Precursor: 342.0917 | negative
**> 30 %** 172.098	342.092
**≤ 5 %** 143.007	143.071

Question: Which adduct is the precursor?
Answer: [M-H]-
Question: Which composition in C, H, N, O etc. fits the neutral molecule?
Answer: C16H19ClFNO4
Question: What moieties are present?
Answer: carboxylic acid, amide, benzene ring, aryl fluoride, aryl chloride
Question: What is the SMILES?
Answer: O=C(Cc1ccc(F)cc1Cl)NCC(C(=O)O)C1CCOCC1
Question: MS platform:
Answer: Bruker timsTOF Pro 2
Question: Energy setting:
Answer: stepped 20/40/60 eV
Question: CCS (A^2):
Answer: 178.5
